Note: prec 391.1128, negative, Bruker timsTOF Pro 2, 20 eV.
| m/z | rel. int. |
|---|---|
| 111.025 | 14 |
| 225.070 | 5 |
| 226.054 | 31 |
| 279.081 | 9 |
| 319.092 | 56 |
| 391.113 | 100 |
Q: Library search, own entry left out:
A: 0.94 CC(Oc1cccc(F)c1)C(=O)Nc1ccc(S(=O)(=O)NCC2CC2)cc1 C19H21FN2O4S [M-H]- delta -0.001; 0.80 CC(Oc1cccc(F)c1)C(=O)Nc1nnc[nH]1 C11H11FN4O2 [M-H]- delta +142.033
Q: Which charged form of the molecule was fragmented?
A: [M-H]-
Q: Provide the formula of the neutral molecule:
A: C19H21FN2O4S
Q: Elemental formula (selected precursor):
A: C19H20FN2O4S-
Q: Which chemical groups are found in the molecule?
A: amide, sulfonamide, benzene ring, aryl fluoride
Q: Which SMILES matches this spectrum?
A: CC(Oc1cccc(F)c1)C(=O)Nc1ccc(S(=O)(=O)N(C)C2CC2)cc1
